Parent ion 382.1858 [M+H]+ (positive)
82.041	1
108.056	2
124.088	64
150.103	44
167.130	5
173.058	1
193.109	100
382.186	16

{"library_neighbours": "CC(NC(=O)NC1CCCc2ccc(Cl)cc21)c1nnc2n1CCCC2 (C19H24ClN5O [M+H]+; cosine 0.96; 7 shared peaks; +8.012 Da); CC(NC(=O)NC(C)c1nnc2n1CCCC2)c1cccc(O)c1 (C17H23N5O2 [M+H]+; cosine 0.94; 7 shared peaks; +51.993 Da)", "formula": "C18H22F3N5O", "precursor_ion": "C18H23F3N5O+", "fragments": "193.109 C9H13N4O+; 167.130 C8H15N4+", "smiles": "C(=O)(NCc1ccccc1CC(F)(F)F)NC(C)c1nnc2n1CCCC2", "instrument": "Bruker timsTOF Pro 2", "collision_energy": "40 eV", "ccs": "182.7"}
